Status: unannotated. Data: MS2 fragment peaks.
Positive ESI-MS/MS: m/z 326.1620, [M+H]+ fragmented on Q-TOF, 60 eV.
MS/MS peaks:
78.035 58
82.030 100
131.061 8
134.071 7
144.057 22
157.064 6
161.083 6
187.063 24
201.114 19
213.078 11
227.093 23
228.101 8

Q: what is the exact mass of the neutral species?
325.1539
Looking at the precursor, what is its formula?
C17H20N5O2+
Fragment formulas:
187.063 C9H7N4O+, 82.030 C4H4NO+, 78.035 C5H4N+
Which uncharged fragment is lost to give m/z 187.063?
C8H13NO
What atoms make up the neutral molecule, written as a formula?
C17H19N5O2
How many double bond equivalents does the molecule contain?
11
Enter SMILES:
Cc1cc(C(=O)Nc2cc(C(C)(C)C)nn2-c2ccccn2)on1
